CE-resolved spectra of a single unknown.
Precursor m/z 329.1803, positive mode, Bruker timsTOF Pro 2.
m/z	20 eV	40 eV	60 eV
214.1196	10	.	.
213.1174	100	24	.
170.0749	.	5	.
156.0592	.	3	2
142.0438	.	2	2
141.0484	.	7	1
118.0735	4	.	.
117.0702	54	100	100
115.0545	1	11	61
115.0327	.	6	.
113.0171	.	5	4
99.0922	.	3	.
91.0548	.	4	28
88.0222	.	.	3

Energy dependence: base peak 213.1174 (C9H17N4S+) at low CE -> 117.0702 (C9H9+) at high CE.
1. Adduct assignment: [M+H]+
2. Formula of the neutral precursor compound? C18H24N4S
3. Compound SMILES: c12ccccc1CCC2N1CCCN(c2nc(CC)ns2)CC1
